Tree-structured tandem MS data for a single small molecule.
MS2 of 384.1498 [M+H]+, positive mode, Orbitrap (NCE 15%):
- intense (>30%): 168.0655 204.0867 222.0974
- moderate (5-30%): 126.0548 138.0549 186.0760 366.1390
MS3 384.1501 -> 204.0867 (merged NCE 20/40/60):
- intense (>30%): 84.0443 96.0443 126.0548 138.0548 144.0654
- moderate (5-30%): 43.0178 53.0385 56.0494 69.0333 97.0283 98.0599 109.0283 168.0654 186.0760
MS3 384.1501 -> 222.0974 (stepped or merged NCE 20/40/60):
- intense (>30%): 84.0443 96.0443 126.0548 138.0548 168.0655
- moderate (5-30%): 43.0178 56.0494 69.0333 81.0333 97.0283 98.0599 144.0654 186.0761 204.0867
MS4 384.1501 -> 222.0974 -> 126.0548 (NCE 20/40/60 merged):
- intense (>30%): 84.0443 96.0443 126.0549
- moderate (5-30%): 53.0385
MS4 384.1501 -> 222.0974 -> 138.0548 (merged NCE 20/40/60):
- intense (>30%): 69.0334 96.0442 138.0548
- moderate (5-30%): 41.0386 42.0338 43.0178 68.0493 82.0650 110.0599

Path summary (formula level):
C14H26NO11+ -(C6H12O6)-> C8H14NO5+
C14H26NO11+ -(C6H10O5)-> C8H16NO6+ -(C2H8O4)-> C6H8NO2+
C14H26NO11+ -(C6H10O5)-> C8H16NO6+ -(CH8O4)-> C7H8NO2+
Question: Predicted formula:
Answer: C14H25NO11
Question: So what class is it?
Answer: Organic oxygen compounds > Organooxygen compounds
Question: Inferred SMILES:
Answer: CC(=O)NC1C(O)OC(CO)C(OC2OC(CO)C(O)C(O)C2O)C1O
Question: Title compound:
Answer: N-acetyllactosamine
